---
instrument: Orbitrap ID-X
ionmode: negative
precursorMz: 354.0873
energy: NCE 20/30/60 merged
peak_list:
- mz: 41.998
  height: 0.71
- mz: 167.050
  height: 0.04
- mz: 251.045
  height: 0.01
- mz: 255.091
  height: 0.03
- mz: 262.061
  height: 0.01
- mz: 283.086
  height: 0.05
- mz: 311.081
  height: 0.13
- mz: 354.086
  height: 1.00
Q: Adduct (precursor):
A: [M-H]-
Q: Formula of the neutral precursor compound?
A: C21H13N3O3
Q: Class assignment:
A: Benzodiazines
Q: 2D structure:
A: O=C1Nc2ccccc2-c2nc3ccccc3c(=O)n2-c2c(O)cccc21
Q: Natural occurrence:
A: Malbranchea circinata
